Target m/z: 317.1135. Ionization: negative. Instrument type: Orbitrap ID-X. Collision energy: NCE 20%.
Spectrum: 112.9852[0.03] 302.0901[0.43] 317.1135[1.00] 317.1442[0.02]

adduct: [M-H]-
formula: C16H18N2O5
rdbe: 9
smiles: COc1ccc(CNC(=O)c2cc(=O)c(OC)c[nH]2)cc1OC
